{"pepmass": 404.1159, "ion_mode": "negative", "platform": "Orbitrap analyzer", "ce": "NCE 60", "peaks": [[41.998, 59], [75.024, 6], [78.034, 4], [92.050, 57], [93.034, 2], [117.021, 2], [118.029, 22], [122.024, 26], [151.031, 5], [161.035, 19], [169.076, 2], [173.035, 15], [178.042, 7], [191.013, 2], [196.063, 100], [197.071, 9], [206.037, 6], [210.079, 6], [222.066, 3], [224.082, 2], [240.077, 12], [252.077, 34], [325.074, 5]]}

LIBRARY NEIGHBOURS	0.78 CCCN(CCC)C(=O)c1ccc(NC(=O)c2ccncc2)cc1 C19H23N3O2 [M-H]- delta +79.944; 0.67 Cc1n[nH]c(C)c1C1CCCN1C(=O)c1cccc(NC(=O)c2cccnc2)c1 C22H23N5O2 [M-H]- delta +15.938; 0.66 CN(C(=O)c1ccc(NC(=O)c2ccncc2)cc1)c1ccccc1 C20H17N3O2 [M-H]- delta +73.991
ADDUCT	[M-H]-
NEUTRAL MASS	405.1244
FORMULA	C23H20ClN3O2
FRAGMENTS	252.077 C14H10N3O2-; 92.050 C6H6N-; 41.998 CNO-
SMILES	O=C(NCC1(c2ccc(Cl)cc2)CC1)c1ccc(NC(=O)c2ccncc2)cc1
